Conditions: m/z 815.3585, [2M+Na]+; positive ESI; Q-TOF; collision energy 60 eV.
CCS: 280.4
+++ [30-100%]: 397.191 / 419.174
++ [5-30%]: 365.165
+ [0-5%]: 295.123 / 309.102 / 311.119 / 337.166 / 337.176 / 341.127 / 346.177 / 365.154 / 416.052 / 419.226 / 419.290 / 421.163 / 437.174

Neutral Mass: 396.1849
Formula: C23H25FN2O3
Fragments: 419.174 C23H25FN2NaO3+; 365.165 C22H22FN2O2+
Smiles: COC(C)(C(=O)Nc1ccc2c(c1)CCC(=O)N2CC1CC1)c1ccccc1F
Name: N-[1-(cyclopropylmethyl)-2-oxo-1,2,3,4-tetrahydroquinolin-6-yl]-2-(2-fluorophenyl)-2-methoxypropanamide
